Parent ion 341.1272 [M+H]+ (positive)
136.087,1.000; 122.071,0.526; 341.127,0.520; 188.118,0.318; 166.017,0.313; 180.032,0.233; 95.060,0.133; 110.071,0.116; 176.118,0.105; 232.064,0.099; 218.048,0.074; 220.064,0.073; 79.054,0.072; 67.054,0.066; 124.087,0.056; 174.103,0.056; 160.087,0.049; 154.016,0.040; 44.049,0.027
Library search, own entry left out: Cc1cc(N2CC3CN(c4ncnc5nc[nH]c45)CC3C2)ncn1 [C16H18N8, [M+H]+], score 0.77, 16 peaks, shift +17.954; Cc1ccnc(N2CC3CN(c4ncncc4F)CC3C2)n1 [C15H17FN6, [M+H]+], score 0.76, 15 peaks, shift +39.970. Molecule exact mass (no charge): 340.1203. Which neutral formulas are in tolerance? C13H22ClFN2O5 (-0.6 ppm), C9H21ClN8O2S (+0.7 ppm), C17H17ClN6 (-1.2 ppm), C8H19F3N4O7 (-1.9 ppm); 33 CHNOPSFCl formulas within 5 ppm. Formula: C17H17ClN6. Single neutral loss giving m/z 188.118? C6H4ClN3. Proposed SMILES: n1ccc(C)nc1N1CC2CN(c3ncc(C#N)cc3Cl)CC2C1. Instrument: Orbitrap ID-X. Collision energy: NCE 45%.
